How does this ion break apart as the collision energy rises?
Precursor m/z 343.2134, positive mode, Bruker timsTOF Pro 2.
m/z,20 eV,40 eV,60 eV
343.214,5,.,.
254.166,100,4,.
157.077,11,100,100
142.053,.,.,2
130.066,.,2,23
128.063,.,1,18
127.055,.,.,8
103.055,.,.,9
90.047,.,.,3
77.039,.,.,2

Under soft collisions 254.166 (C16H20N3+) leads; under hard collisions 157.077 (C10H9N2+) leads.
adduct: [M+H]+
fragments: 254.166 C16H20N3+; 157.077 C10H9N2+; 130.066 C9H8N+; 128.063 C10H8+
formula: C19H26N4O2
smiles: CN(CC(=O)O)C1CCCN(Cc2ccc(-n3cccn3)cc2)CC1
